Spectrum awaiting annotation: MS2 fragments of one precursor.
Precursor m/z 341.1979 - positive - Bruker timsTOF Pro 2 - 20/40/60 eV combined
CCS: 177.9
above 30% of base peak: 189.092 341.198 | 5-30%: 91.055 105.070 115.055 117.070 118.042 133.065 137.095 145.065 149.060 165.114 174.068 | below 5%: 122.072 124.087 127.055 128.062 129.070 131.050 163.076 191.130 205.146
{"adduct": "[M+H]+", "neutral_mass": "340.1899", "precursor_ion": "C19H25N4O2+", "fragments": "189.092 C12H13O2+; 149.060 C9H9O2+; 118.042 C6H4N3+; 117.070 C9H9+; 115.055 C9H7+", "diagnostic_ions": "91.055 = benzyl/tropylium", "formula": "C19H24N4O2", "rdbe": "10", "groups": "tertiary amine, aniline nitrogen, benzene ring, pyrrolidine, pyrimidine", "smiles": "CN(C)c1nccc(CN2CCCC2c2cccc3c2OCCO3)n1"}
